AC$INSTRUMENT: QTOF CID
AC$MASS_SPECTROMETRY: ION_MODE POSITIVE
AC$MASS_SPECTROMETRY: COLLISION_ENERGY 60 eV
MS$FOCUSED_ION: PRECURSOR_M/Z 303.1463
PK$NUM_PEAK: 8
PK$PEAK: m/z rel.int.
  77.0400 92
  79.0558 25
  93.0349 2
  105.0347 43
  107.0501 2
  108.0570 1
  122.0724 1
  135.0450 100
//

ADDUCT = [M+H]+
FORMULA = C15H18N4O3
NAME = [(1,3-dioxaindan-4-yl)methyl]({[(2R,5S)-5-(1H-1,2,4-triazol-5-yl)oxolan-2-yl]methyl})amine
SMILES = c1cc(CNCC2CCC(c3ncn[nH]3)O2)c2c(c1)OCO2
